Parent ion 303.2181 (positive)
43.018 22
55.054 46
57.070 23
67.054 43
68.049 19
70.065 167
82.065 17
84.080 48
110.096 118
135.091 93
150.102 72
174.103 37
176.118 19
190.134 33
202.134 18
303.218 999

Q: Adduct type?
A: [M+H]+
Q: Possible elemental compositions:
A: C17H26N4O (+0.5 ppm), C17H34S2 (+2.1 ppm), C14H27FN4O2 (-3.2 ppm), C12H26F4N4 (+4.8 ppm), C15H31N2O2P (-4.9 ppm); 6 CHNOPSFCl formulas within 5 ppm
Q: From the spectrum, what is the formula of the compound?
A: C17H26N4O
Q: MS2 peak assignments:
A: 150.102 C8H12N3+; 135.091 C8H11N2+; 110.096 C7H12N+; 84.080 C5H10N+; 70.065 C4H8N+
Q: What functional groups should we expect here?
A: tertiary amine, pyrrolidine, pyrimidine
Q: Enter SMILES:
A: Cc1cc(NC2CCN(C3CCOCC3)C2)nc(C2CC2)n1
Q: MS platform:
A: Orbitrap ID-X
Q: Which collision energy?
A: NCE 20/60 merged
